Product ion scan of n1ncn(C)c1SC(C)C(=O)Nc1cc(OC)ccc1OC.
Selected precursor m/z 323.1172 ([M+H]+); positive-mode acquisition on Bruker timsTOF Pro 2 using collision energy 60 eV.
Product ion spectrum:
(106.0652 13) = C7H8N+
(116.0281 14) = C3H6N3S+
(133.0525 14)
(134.0605 31) = C8H8NO+
(135.0322 9)
(138.0561 22) = C7H8NO2+
(142.0439 18) = C5H8N3S+
(149.0840 10)
(150.0559 100) = C8H8NO2+
(162.0559 40) = C9H8NO2+
(164.0713 8) = C9H10NO2+
